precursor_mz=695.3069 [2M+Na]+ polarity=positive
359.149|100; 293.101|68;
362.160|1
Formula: C19H20N4O2
State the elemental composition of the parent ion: C38H40N8NaO4+
Index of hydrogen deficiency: 12
Q: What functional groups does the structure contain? imide, nitrile, pyridine
Can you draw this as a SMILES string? Cc1cc(C)c(C#N)c(NCCN2C(=O)C3C4C=CC(C4)C3C2=O)n1
Proper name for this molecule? 2-[(2-{3,5-dioxo-4-azatricyclo[5.2.1.0,2,6]dec-8-en-4-yl}ethyl)amino]-4,6-dimethylpyridine-3-carbonitrile
Which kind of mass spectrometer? Bruker timsTOF Pro 2
Collision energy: stepped 20/40/60 eV
CCS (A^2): 265.6
